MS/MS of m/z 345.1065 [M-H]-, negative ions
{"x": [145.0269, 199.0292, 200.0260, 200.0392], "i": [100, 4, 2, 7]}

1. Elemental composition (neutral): C15H17F3N2O4
2. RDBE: 7
3. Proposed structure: c1(C(F)(F)F)ccc(C(=O)N2CC(O)C(CC(N)=O)C2)c(OC)c1
4. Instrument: Bruker timsTOF Pro 2
5. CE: 60 eV
6. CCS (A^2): 182.8
